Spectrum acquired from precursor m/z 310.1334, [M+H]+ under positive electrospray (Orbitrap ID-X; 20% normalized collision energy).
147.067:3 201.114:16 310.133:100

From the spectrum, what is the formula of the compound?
C13H19N5O2S
Annotated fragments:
201.114 C11H13N4+
Determine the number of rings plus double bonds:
7
Functional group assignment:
sulfonamide; piperidine; pyrimidine
Structure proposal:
CN(C1CCN(c2ncnc3[nH]ccc23)CC1)S(C)(=O)=O
